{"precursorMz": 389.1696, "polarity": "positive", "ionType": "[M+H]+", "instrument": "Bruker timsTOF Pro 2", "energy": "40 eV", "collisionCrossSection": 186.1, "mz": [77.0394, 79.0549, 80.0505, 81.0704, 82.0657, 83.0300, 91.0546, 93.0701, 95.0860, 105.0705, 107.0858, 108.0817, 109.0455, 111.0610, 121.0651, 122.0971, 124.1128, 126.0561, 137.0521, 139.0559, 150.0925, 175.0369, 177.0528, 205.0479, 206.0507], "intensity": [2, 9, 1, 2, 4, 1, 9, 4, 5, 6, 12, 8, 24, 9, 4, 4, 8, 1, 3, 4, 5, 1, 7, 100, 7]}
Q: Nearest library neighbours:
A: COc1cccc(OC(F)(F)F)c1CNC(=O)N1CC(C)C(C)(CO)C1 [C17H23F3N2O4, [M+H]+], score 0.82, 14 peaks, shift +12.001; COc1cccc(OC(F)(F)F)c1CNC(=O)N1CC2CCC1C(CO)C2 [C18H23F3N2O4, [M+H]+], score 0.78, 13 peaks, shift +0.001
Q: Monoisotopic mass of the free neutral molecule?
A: 388.1610
Q: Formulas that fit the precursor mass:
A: C21H25FN2O2S (+0.6 ppm), C18H23F3N2O4 (+3.4 ppm), C23H26ClFO2 (+4.6 ppm); 115 CHNOPSFCl formulas within 10 ppm
Q: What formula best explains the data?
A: C18H23F3N2O4
Q: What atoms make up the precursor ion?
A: C18H24F3N2O4+
Q: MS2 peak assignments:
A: 205.0479 C9H8F3O2+; 177.0528 C8H8F3O+; 124.1128 C8H14N+; 107.0858 C8H11+; 95.0860 C7H11+; 93.0701 C7H9+; 91.0546 C7H7+; 82.0657 C5H8N+
Q: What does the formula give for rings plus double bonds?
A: 7
Q: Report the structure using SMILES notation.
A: COc1cccc(OC(F)(F)F)c1CNC(=O)N1CCC(O)(C2CC2)CC1
